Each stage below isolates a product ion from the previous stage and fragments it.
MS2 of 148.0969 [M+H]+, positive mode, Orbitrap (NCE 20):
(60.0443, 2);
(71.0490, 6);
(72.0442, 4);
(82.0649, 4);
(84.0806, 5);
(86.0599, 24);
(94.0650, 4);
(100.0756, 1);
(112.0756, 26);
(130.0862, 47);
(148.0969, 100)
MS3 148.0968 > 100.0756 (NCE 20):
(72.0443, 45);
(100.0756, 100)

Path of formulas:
C6H14NO3+ -(CH4O2)-> C5H10NO+
Q: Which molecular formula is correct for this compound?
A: C6H13NO3
Q: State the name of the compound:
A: Fagomine
Q: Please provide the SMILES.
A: OCC1NCCC(O)C1O
